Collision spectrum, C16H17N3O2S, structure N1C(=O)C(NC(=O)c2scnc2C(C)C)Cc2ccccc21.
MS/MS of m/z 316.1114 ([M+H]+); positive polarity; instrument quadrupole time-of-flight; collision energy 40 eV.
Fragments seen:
tall [above 30% of base peak]: m/z 171.0595 [C7H11N2OS+],154.0328 [C7H8NOS+],128.0532 [C6H10NS+]
medium [5-30%]: m/z 173.0570,146.0606 [C9H8NO+],127.0220,126.0380 [C6H8NS+],118.0657 [C8H8N+],113.0299 [C5H7NS+],112.0221 [C5H6NS+],110.0606,99.0268,86.0060 [C3H4NS+]
short [below 5%]: m/z 136.0224 [C7H6NS+],93.0340,82.0653
Collision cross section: 178.1
